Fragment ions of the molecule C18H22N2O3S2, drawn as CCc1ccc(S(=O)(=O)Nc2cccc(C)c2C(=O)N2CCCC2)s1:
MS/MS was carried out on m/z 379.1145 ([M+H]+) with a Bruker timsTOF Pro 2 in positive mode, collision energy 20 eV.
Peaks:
72.0814,0.36
111.0267,0.02
134.0601,0.05
203.1183,0.06
204.1258,0.07
205.1335,0.05
226.0864,0.03
244.0795,0.73
267.0801,0.66
308.0412,1.00
379.1151,0.66
CCS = 269.4
